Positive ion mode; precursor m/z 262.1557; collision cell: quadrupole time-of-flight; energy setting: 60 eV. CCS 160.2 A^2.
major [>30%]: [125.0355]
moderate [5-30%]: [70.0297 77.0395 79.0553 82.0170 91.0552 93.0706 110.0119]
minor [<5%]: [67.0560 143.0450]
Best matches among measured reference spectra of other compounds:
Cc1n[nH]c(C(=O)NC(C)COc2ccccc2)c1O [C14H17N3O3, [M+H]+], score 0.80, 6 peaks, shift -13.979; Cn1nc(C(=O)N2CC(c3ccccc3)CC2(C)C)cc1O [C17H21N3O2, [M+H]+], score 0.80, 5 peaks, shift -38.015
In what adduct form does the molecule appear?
[M+H]+
Monoisotopic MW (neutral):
261.1477
MolecularFormula:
C14H19N3O2
MS2 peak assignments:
125.0355 C5H5N2O2+, 110.0119 C4H2N2O2+, 82.0170 C3H2N2O+, 79.0553 C6H7+, 77.0395 C6H5+
Deduced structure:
COc1cc(C(=O)N2CC3(CCC3)C2C2CC2)n[nH]1
